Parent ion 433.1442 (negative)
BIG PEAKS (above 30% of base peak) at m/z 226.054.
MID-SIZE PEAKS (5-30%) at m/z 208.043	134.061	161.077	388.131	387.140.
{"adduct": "[M+HCOO]-", "neutral_mass": "388.1457", "candidate_formulas": "C20H24N2O4S (+0.8 ppm), C17H28ClF3O2S (+2.4 ppm), C10H22F6N6OS (-5.2 ppm), C16H20N8O2S (+7.7 ppm); 125 CHNOPSFCl formulas within 10 ppm", "formula": "C20H24N2O4S", "precursor_ion": "C21H25N2O6S-", "fragments": "387.140 C20H23N2O4S-; 226.054 C10H12NO3S-; 208.043 C10H10NO2S-; 134.061 C8H8NO-", "smiles": "CC1(C)Cc2cccc(S(=O)(=O)N3CCN(c4ccccc4O)CC3)c2O1", "instrument": "Bruker timsTOF Pro 2", "collision_energy": "40 eV", "ccs": "195.9"}
